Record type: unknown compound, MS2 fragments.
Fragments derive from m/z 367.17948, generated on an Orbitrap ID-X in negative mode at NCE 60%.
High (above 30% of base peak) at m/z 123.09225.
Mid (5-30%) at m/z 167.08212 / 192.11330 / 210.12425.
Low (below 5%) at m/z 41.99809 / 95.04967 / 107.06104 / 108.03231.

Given [M-H]-, one obtains M = 367.17948 + 1.0073 = 368.1868 Da.
Mass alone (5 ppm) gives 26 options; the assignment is C17H28N4O3S, error -4.0 ppm, RDBE 6.
Interpretation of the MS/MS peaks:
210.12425 C10H16N3O2-, loss of C7H11NOS
192.11330 C10H14N3O-, loss of C7H13NO2S
123.09225 C7H11N2-, loss of C10H16N2O3S
107.06104 C6H7N2-, loss of C11H20N2O3S
95.04967 C6H7O-, loss of C11H20N4O2S
41.99809 CNO-, loss of C16H27N3O2S; cyanate
Give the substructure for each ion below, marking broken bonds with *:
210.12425 *OCCN(*)C(=O)c1nc[nH]c1C(C)(C)C
123.09225 *c1nc[nH]c1C(C)(C)C
It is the C17H28N4O3S compound drawn as CN=S1(=O)CCC2(CC1)CN(C(=O)c1nc[nH]c1C(C)(C)C)CCO2.
